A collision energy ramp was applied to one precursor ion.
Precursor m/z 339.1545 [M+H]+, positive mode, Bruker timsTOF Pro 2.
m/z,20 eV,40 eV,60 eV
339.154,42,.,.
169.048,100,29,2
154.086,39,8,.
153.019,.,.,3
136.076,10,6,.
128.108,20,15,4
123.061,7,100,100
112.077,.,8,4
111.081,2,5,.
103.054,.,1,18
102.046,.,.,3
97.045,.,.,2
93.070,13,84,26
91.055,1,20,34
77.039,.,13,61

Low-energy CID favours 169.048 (C9H10FS+), whereas high-energy CID favours 123.061 (C8H8F+).
Identify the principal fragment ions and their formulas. 169.048 C9H10FS+; 154.086 C8H12NO2+; 128.108 C7H14NO+; 123.061 C8H8F+; 103.054 C8H7+; 93.070 C7H9+
MolecularFormula: C17H23FN2O2S
Identify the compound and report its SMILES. c1(CNC(=O)N2C3CCC2CC(O)C3)ccc(F)cc1CSC
